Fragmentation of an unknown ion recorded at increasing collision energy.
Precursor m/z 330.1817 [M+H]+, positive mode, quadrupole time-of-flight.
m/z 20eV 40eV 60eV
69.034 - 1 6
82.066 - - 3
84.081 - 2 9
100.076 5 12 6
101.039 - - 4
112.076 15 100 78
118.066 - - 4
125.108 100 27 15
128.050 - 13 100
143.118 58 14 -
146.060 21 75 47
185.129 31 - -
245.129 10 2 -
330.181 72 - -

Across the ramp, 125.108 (C7H13N2+) is the base peak at the low end and 128.050 (C9H6N+) at the high end.
FORMULA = C18H23N3O3
SMILES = C1CC(=O)N(CCN(C)C(=O)CC2CC(=O)Nc3ccccc32)C1
